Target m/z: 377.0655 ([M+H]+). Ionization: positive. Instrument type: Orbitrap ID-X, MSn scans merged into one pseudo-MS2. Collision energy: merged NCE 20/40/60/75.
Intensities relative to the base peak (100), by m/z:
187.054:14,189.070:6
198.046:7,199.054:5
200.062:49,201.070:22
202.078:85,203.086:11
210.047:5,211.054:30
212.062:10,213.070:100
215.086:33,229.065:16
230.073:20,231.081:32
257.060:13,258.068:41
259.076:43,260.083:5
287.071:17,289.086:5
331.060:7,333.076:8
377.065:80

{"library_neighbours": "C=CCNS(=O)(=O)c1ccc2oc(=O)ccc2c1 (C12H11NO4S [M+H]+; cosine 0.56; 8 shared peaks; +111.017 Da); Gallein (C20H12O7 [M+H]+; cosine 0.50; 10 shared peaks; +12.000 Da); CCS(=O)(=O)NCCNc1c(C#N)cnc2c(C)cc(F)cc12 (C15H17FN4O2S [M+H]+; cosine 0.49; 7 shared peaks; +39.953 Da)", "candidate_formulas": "C21H12O7 (-0.2 ppm), C12H14FN4O7P (-0.5 ppm), C8H10F5N8O2P (-0.6 ppm), C19H12ClF3N2O (-2.1 ppm), C12H6F2N10O3 (-2.7 ppm); 89 CHNOPSFCl formulas within 5 ppm", "formula": "C21H12O7", "precursor_ion": "C21H13O7+", "fragments": "287.071 C19H11O3+, 259.076 C18H11O2+, 258.068 C18H10O2+", "rdbe": "16", "groups": "carboxylic acid, lactone, phenol, benzene ring", "smiles": "O=C(O)c1ccc2c(c1)C1(OC2=O)c2ccc(O)cc2Oc2cc(O)ccc21", "name": "6-Carboxyfluorescein"}
